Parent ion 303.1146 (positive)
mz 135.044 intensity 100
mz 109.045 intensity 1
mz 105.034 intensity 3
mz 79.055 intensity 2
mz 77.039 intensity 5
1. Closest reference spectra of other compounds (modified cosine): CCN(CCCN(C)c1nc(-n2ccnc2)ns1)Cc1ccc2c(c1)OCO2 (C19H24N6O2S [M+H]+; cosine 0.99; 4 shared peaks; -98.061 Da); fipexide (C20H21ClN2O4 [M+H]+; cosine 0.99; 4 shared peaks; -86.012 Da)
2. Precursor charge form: [M+H]+
3. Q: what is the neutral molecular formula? C16H15FN2O3
4. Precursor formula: C16H16FN2O3+
5. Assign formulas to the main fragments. 135.044 C8H7O2+
6. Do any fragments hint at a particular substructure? 135.044 = methylenedioxybenzyl or methoxybenzoyl
7. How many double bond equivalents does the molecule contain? 10
8. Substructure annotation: urea, benzene ring, aryl fluoride
9. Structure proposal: O=C(NCc1ccc(F)cc1)NCc1ccc2c(c1)OCO2
10. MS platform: Bruker timsTOF Pro 2
11. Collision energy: 40 eV
12. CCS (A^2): 167.2
